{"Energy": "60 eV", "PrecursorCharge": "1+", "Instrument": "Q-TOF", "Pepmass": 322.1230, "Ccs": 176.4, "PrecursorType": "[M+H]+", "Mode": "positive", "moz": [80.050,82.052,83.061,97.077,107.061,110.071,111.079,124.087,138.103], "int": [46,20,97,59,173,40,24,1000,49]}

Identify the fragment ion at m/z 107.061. C6H7N2+. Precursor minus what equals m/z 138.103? C8H8O3S. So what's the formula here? C15H19N3O3S. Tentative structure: CCn1nc(C)c(NS(=O)(=O)c2ccc3c(c2)CCO3)c1C.
